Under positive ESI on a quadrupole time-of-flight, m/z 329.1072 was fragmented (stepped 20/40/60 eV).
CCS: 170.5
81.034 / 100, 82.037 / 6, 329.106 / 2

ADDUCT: [M+H]+
CANDIDATE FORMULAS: C16H16N4O2S (+1.6 ppm), C13H23ClFO4P (-2.2 ppm), C9H13FN10OS (+6.3 ppm); 72 CHNOPSFCl formulas within 10 ppm
FORMULA: C16H16N4O2S
FRAGMENTS: 81.034 C5H5O+
GROUPS: nitrile; thioether; furan
SMILES: c1ccc(-c2nnc(SC(C)CCC#N)n2Cc2ccco2)o1
